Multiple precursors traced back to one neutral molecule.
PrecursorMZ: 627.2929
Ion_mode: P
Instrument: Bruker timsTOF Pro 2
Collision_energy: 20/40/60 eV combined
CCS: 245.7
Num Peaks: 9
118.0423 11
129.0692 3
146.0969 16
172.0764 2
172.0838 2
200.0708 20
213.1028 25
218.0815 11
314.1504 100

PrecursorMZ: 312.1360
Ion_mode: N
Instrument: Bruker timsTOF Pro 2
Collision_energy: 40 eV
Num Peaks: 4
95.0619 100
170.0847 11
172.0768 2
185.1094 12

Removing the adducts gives 313.1428 from 627.2929 as [2M+H]+; 313.1433 from 312.1360 as [M-H]-.
{"formula": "C17H19N3O3", "fragments": "from the [M-H]- precursor, 185.1094 C12H13N2-, 170.0847 C11H10N2-, 95.0619 C5H7N2-", "smiles": "Cc1cc(C)n(Cc2ccc(C(=O)NC3(C(=O)O)CC3)cc2)n1"}
